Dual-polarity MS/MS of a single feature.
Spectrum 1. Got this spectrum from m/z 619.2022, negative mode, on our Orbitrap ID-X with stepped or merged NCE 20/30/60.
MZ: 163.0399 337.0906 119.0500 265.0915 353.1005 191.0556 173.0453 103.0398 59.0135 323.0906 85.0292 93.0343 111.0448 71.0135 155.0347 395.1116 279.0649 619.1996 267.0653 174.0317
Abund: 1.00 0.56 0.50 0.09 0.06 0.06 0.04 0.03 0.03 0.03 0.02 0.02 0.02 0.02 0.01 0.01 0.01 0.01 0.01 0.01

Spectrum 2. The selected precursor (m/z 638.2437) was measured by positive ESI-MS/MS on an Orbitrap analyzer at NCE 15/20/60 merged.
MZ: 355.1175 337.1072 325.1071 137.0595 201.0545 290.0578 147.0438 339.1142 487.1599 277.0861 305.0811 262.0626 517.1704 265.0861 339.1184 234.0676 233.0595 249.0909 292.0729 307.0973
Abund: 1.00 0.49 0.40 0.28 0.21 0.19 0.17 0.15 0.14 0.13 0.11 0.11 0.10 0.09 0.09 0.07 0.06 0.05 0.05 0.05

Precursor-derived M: 620.2095 from 619.2022 as [M-H]-, 620.2099 from 638.2437 as [M+NH4]+.
Formula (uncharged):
C30H36O14
Peak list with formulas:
from the [M+NH4]+ precursor, 355.1175 C20H19O6+; 337.1072 C20H17O5+; 325.1071 C19H17O5+; 201.0545 C12H9O3+; 137.0595 C8H9O2+
Chemical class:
2-arylbenzofuran flavonoids
SMILES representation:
O1c2c(OC)cc(C=CC(=O)OCC3OC(OC(C)(C)C(=O)O)C(O)C(O)C3O)cc2C(CO)C1c1ccc(O)c(OC)c1
